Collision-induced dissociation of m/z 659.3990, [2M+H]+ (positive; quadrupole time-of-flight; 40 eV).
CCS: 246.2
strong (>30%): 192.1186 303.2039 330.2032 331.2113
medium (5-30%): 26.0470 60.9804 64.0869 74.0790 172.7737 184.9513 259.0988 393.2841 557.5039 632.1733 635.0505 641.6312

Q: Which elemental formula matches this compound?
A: C16H23N7O
Q: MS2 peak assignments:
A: 330.2032 C16H24N7O+
Q: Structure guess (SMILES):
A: CCC(Nc1nnnn1-c1ccccc1)C(=O)N1CCCC(N)C1
